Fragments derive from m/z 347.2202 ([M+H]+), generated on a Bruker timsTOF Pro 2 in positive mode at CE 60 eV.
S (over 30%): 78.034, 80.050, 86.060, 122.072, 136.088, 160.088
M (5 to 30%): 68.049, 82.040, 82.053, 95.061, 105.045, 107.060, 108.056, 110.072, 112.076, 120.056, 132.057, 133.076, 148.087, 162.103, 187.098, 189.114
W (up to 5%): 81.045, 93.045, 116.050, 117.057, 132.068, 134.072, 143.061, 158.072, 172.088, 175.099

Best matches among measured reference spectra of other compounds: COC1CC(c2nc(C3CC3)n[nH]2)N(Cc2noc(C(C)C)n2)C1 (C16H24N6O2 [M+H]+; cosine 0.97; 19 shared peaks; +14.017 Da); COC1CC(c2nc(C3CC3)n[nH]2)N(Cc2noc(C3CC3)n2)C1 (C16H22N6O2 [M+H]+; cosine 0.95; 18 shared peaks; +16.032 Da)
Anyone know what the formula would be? C17H26N6O2
Molecular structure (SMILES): COC1CC(c2nc(C3CC3)n[nH]2)N(Cc2noc(C(C)(C)C)n2)C1
